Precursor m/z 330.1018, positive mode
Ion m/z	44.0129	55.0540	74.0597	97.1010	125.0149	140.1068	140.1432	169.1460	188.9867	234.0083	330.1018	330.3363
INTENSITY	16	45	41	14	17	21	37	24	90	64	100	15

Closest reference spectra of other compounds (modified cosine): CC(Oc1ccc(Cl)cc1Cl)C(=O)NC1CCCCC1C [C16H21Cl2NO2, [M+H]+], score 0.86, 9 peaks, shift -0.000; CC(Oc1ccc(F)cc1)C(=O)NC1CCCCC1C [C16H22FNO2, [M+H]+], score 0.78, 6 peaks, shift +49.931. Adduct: [M+H]+. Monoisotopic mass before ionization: 329.0949. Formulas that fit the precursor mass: C16H21Cl2NO2 (-1.2 ppm), C11H18ClF2N3O4 (-2.6 ppm), C14H19NO6S (+3.7 ppm); 31 CHNOPSFCl formulas within 5 ppm. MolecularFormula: C16H21Cl2NO2. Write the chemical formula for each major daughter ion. 234.0083 C9H10Cl2NO2+; 188.9867 C8H7Cl2O+; 140.1432 C9H18N+; 74.0597 C3H8NO+; 55.0540 C4H7+. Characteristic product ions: 125.0149 = chlorobenzyl. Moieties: amide; benzene ring; aryl chloride. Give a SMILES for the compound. c1cc(Cl)cc(Cl)c1OC(C)C(=O)NC1CCCCCC1. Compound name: N-cycloheptyl-2-(2,4-dichlorophenoxy)propanamide. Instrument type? Orbitrap ID-X. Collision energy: merged NCE 20/30/60.
